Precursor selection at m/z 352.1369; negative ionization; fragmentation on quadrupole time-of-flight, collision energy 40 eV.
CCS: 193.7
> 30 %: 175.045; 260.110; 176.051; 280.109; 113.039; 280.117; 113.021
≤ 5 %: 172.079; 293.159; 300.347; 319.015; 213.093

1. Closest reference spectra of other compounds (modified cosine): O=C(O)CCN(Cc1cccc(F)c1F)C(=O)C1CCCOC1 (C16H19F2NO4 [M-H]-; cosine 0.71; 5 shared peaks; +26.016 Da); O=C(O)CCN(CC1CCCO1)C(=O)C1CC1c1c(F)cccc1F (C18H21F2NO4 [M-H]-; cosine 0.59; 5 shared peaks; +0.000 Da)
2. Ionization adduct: [M-H]-
3. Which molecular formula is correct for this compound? C18H21F2NO4
4. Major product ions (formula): 280.117 C15H16F2NO2-; 113.039 C9H5-; 113.021 C6H3F2-
5. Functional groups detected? carboxylic acid; amide; benzene ring; aryl fluoride
6. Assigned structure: O=C(O)CCN(CC1CCCO1)C(=O)C1CC1c1cccc(F)c1F
